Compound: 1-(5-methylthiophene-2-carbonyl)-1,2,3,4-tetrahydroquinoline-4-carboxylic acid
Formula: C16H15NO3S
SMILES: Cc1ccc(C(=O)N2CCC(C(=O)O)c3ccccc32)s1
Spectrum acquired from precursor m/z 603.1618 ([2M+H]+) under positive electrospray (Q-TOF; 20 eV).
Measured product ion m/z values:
peak(302.0834, 100.0) <C16H16NO3S+>
peak(132.0827, 11.2)
peak(132.0770, 5.5)
peak(160.0734, 4.9)
Collision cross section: 223.7
